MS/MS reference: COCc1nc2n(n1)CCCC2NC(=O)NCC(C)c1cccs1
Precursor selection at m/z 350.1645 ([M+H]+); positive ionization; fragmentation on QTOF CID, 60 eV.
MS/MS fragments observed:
mz & Abundance & Annotation \\
68.050 & 27.3 & C4H6N+ \\
81.045 & 18.1 & C4H5N2+ \\
82.040 & 27.0 & C3H4N3+ \\
83.048 & 22.5 & C5H7O+ \\
84.068 & 18.4 & C4H8N2+ \\
97.011 & 83.2 & C5H5S+ \\
108.056 & 29.0 & C5H6N3+ \\
110.072 & 24.1 & C5H8N3+ \\
125.042 & 50.6 & C7H9S+ \\
134.071 & 97.6 & C7H8N3+ \\
136.087 & 58.0 & C7H10N3+ \\
137.042 & 39.4 &  \\
150.090 & 24.9 &  \\
151.098 & 77.0 & C7H11N4+ \\
166.098 & 62.6 & C8H12N3O+ \\
177.078 & 100.0 & C8H9N4O+ \\
Collision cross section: 177.5
